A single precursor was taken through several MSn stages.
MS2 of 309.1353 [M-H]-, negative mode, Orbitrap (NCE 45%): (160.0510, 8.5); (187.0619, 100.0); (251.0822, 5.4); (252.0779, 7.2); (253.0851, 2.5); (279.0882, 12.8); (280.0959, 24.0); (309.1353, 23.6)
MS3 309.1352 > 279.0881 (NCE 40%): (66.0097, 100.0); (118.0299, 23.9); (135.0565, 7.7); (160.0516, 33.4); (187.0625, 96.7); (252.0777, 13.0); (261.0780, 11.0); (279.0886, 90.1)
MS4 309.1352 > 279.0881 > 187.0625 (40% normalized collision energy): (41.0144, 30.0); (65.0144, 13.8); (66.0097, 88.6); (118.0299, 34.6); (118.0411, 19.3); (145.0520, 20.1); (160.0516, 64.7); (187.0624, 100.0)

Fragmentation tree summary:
C17H17N4O2- -(C2H6)-> C15H11N4O2- -(C6H4O)-> C9H7N4O-
Best-fit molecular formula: C17H18N4O2. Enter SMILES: CCOc1ccc(C2C3=C(CCCC3=O)Nc3ncnn32)cc1. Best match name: 9-(4-ethoxyphenyl)-5,6,7,9-tetrahydro[1,2,4]triazolo[5,1-b]quinazolin-8(4H)-one.
